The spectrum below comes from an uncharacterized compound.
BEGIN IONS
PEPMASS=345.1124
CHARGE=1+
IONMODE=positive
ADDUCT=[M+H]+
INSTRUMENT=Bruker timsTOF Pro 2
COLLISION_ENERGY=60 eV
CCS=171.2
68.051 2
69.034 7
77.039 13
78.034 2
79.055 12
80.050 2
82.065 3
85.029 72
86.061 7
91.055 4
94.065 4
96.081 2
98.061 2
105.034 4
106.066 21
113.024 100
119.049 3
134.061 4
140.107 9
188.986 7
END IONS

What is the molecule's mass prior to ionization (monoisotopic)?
344.1042
Elemental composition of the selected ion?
C14H21N2O6S+
MS2 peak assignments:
113.024 C5H5O3+; 106.066 C7H8N+; 85.029 C4H5O2+; 79.055 C6H7+; 77.039 C6H5+
m/z 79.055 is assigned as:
C6H7+
What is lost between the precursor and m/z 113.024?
C9H16N2O3S
Write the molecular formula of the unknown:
C14H20N2O6S
Sum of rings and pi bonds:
6
Functional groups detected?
ester; methoxy; tertiary amine; sulfonamide; morpholine; furan
Give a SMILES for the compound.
COC(=O)c1ccc(S(=O)(=O)NC2CC(N3CCOCC3)C2)o1
